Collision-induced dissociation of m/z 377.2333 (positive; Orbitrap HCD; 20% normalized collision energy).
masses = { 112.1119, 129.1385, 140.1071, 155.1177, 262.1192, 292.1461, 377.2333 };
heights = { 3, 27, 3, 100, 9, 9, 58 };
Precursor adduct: [M+H]+. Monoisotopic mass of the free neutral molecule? 376.2275. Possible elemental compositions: C15H30ClFN8 (-1.5 ppm), C20H29FN4O2 (-3.8 ppm), C12H31ClF2N8O (-4.6 ppm); 18 CHNOPSFCl formulas within 5 ppm. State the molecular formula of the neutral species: C20H29FN4O2. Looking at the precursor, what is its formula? C20H30FN4O2+. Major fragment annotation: 292.1461 C15H19FN3O2+; 155.1177 C8H15N2O+; 129.1385 C7H17N2+. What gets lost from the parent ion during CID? C5H11N (piperidine) to 292.1461. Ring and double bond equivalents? 8. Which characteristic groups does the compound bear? amide, tertiary amine, urea, benzene ring, piperidine, aryl fluoride. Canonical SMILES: O=C(NCCN1CCCCC1)NC1CCN(C(=O)c2ccccc2F)CC1.
